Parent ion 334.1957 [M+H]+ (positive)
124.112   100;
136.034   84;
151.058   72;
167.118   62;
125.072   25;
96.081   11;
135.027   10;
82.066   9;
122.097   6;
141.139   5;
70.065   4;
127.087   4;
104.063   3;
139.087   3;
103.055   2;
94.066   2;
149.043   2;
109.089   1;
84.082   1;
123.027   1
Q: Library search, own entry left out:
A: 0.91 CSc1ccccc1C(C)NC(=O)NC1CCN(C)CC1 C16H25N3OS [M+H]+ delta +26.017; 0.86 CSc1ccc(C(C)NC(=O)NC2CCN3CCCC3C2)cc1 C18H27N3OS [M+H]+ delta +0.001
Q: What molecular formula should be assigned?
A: C18H27N3OS
Q: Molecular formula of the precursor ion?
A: C18H28N3OS+
Q: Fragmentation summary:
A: 151.058 C9H11S+, 136.034 C8H8S+, 124.112 C8H14N+
Q: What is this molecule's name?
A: 3-[(1R)-1-[2-(methylsulfanyl)phenyl]ethyl]-1-[1-(prop-2-en-1-yl)piperidin-4-yl]urea
Q: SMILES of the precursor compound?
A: C=CCN1CCC(NC(=O)NC(C)c2ccccc2SC)CC1
Q: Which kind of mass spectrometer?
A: Bruker timsTOF Pro 2
Q: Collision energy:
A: 40 eV
Q: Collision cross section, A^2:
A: 180.2
